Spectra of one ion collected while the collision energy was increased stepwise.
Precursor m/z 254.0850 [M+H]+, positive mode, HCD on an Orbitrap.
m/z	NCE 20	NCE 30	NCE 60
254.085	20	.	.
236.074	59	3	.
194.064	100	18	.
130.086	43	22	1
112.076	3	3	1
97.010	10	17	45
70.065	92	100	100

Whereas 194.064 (C10H12NOS+) is the most intense fragment under gentle conditions, 70.065 (C4H8N+) prevails under harsh ones.
- Fragment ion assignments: 236.074 C12H14NO2S+, 194.064 C10H12NOS+, 130.086 C6H12NO2+, 97.010 C5H5S+, 70.065 C4H8N+
- What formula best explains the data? C12H15NO3S
- Tentative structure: O=C(O)CC1CCCN1C(=O)Cc1ccsc1
